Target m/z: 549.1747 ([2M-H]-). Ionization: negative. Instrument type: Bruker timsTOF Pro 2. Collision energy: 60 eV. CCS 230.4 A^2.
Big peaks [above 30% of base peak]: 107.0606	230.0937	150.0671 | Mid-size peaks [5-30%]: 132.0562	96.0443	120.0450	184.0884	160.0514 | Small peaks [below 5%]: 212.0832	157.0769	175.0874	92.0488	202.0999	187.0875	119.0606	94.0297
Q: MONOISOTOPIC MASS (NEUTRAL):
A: 275.0906
Q: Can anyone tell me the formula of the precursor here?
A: C26H25N6O8-
Q: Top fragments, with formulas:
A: 230.0937 C12H12N3O2-, 150.0671 C7H8N3O-, 107.0606 C6H7N2-
Q: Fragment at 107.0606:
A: C6H7N2-
Q: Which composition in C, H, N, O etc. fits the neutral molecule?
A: C13H13N3O4
Q: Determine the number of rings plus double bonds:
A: 9
Q: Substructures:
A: carboxylic acid, amide, furan, pyrazole
Q: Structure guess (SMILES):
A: O=C(NCc1ccc(C(=O)O)o1)c1cc(C2CC2)[nH]n1
